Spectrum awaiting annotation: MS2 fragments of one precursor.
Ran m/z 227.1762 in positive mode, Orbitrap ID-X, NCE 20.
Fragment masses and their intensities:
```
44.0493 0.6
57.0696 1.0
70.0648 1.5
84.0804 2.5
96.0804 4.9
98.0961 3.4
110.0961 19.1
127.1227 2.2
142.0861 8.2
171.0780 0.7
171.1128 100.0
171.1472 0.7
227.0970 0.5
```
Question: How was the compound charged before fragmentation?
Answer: [M+H]+
Question: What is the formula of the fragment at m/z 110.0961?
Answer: C7H12N+
Question: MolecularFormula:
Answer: C12H22N2O2
Question: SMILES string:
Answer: CC(C)(C)OC(=O)N1CCCC2(CNC2)C1
